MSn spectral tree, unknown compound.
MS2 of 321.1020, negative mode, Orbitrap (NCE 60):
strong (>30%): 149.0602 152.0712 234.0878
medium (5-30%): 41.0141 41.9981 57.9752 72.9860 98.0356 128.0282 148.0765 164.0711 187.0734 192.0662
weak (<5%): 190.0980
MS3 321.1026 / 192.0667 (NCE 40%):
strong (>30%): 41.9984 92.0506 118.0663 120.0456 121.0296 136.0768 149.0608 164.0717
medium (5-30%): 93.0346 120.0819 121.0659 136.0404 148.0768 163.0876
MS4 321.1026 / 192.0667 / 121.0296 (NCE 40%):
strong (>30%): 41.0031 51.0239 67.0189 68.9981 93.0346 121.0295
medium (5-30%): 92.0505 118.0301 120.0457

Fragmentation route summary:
C14H17N4O3S-, minus C4H7N3S gives C10H10NO3-, minus C3H5NO gives C7H5O2-
Question: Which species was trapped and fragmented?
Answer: [M-H]-
Question: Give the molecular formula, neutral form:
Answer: C14H18N4O3S
Question: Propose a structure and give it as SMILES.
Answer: CCc1nnc(NC(=O)CN2C(=O)C3CCCCC3C2=O)s1
Question: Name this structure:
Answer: 2-(1,3-dioxo-octahydro-1H-isoindol-2-yl)-N-(5-ethyl-1,3,4-thiadiazol-2-yl)acetamide
